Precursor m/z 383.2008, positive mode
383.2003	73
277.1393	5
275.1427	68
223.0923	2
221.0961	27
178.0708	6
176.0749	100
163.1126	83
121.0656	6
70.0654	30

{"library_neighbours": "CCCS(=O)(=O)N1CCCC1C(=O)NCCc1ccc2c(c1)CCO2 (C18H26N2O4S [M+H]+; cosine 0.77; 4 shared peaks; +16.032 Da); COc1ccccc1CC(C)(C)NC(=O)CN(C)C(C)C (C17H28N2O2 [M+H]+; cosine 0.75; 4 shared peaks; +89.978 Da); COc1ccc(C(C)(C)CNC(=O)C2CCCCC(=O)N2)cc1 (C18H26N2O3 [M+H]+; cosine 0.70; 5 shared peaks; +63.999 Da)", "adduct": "[M+H]+", "neutral_mass": "382.1926", "formula": "C19H30N2O4S", "fragments": "275.1427 C12H23N2O3S+; 176.0749 C7H14NO2S+; 163.1126 C11H15O+; 121.0656 C8H9O+; 70.0654 C4H8N+", "smiles": "CCCS(=O)(=O)N1CCCC1C(=O)NCC(C)(C)c1ccc(OC)cc1", "name": "N-[2-(4-methoxyphenyl)-2-methylpropyl]-1-(propane-1-sulfonyl)pyrrolidine-2-carboxamide", "instrument": "Bruker timsTOF Pro 2", "collision_energy": "20 eV", "ccs": "190.2"}
